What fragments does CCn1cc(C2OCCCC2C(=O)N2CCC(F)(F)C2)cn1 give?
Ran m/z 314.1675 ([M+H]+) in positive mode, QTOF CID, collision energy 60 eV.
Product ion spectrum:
# m/z	Abundance
86.0403	100
134.0418	61
94.0291	47
114.0356	44
81.0451	37
186.0844	32
109.0765	25
66.0341	23
91.0356	16
149.1082	12
80.0498	10
214.1158	9
